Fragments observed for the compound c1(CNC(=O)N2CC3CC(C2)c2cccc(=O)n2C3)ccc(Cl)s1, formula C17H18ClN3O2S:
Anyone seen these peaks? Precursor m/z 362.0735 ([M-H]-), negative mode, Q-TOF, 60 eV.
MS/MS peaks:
DOMINANT (> 30 %): 146.0606 144.0447 108.0456
INTERMEDIATE (5–30 %): 189.1037 160.0798 131.0376 120.0451 116.9562 116.0495 94.0299 80.9801
CCS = 185.2
